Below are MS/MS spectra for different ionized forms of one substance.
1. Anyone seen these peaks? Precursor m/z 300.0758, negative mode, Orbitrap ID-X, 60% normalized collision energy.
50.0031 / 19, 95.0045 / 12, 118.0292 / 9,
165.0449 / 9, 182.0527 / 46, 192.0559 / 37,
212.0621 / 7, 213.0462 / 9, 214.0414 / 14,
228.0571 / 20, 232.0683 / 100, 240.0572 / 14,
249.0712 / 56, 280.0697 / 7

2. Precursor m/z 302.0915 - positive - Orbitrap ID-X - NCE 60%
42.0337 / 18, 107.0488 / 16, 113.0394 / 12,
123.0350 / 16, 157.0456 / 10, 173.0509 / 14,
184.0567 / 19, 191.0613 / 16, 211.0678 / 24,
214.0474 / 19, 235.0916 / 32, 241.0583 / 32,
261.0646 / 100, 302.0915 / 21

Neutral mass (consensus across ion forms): 301.0831 from 300.0758 as [M-H]-; 301.0842 from 302.0915 as [M+H]+
Candidate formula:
C13H11F4N3O
Which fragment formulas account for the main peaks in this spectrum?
from the [M+H]+ precursor, 235.0916 C12H11F2N3+, 123.0350 C6H4FN2+, 107.0488 C7H7O+
Resolved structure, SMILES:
Cc1nc(Nc2ccc(OC(F)F)cc2)cc(C(F)F)n1
